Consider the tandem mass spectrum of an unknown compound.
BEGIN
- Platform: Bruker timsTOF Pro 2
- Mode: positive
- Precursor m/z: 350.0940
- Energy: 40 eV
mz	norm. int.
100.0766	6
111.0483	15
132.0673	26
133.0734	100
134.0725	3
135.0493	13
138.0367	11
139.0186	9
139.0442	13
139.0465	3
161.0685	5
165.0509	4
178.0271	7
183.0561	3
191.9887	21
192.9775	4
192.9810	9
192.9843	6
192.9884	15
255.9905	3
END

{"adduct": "[M+Na]+", "neutral_mass": "327.1053", "precursor_ion": "C14H18FN3NaO3S+", "fragments": "191.9887 C7H4FNNaOS+; 133.0734 C6H10N2Na+", "formula": "C14H18FN3O3S", "rdbe": "7", "groups": "methoxy, aniline nitrogen, sulfonamide, benzene ring, imidazole, aryl fluoride", "smiles": "c1c(S(=O)(=O)N(C)c2ccc(F)cc2OC)ncn1C(C)C"}
